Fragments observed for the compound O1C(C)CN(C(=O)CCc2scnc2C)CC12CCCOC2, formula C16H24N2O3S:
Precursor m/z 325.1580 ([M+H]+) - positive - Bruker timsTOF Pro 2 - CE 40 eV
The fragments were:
97.066 100 C6H9O+
112.022 76 C5H6NS+
154.033 51 C7H8NOS+
88.077 23 C4H10NO+
128.108 15 C7H14NO+
172.134 14 C9H18NO2+
79.055 14 C6H7+
70.066 10 C4H8N+
154.123 9 C9H16NO+
126.038 7 C6H8NS+
110.098 7 C7H12N+
172.043 6
77.040 4 C6H5+
241.102 4 C11H17N2O2S+
211.092 3 C10H15N2OS+
110.061 3 C6H8NO+
